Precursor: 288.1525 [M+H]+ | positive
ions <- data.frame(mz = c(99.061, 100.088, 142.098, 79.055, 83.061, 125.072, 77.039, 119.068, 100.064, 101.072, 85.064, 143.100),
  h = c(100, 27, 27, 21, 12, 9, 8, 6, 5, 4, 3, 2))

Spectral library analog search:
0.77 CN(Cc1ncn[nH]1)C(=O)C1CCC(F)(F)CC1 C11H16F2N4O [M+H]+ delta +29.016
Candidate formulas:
C15H23ClFNO (0.0 ppm), C13H19F2N3O2 (+2.4 ppm), C13H22FN3OS (-5.4 ppm), C15H26ClNS (-7.7 ppm); 15 CHNOPSFCl formulas within 10 ppm
Suggest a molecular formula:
C13H19F2N3O2
Fragmentation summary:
142.098 C6H12N3O+, 119.068 C6H9F2+, 100.088 C4H10N3+, 99.061 C6H8F+, 83.061 C4H7N2+
Proposed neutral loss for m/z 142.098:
C7H8F2O
Structure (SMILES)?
Cc1nc(CCN(C)C(=O)C2CCCC(F)(F)C2)no1
Instrument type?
Bruker timsTOF Pro 2
Collision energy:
40 eV
Collision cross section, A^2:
164.7
